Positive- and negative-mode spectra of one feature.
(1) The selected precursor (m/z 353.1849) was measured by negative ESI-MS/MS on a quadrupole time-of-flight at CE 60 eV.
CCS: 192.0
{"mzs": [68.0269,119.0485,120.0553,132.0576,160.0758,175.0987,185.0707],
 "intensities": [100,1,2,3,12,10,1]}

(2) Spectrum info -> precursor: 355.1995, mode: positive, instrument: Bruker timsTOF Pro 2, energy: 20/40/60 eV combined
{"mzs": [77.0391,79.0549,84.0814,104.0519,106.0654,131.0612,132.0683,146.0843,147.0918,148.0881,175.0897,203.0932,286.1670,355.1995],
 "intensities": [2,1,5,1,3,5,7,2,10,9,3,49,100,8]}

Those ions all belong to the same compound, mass 354.1922 from 353.1849 as [M-H]-; 354.1922 from 355.1995 as [M+H]+.
FORMULA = C17H22N8O
FRAGMENTS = from the [M+H]+ precursor, 286.1670 C15H20N5O+; 203.0932 C10H11N4O+; 148.0881 C8H10N3+; 84.0814 C5H10N+
SMILES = c1c(-c2c(C)nn(C)c2C)n[nH]c1C(=O)N1CCCC1Cn1cncn1
